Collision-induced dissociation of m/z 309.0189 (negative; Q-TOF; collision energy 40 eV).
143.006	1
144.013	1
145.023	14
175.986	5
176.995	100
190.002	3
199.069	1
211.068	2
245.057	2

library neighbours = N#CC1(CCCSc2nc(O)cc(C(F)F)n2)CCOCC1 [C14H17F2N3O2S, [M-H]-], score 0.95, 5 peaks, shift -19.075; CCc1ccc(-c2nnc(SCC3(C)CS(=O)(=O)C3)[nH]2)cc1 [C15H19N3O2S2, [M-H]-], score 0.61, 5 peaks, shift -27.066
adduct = [M-H]-
neutral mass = 310.0257
candidate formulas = C10H12F2N2O3S2 (+1.4 ppm), C10H8Cl2N8 (+4.1 ppm), C10H13ClFN2O4P (-7.7 ppm), C8H12ClFN6S2 (+7.9 ppm), C10H4F6N4O (-8.9 ppm); 96 CHNOPSFCl formulas within 10 ppm
formula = C10H12F2N2O3S2
fragments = 176.995 C5H3F2N2OS-, 145.023 C5H6FN2S-
groups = sulfone, thioether, pyrimidine
smiles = n1c(O)cc(C(F)F)nc1SCCC1CS(=O)(=O)C1
